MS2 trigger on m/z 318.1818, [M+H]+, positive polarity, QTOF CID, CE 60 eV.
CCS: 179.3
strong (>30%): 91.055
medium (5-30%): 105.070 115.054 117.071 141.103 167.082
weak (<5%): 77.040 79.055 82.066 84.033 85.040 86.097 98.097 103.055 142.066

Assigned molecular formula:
C17H23N3O3
Enter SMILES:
CC(C)(C)c1cc(NC(=O)NC(CO)Cc2ccccc2)no1
Which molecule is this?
3-(5-tert-butyl-1,2-oxazol-3-yl)-1-(1-hydroxy-3-phenylpropan-2-yl)urea
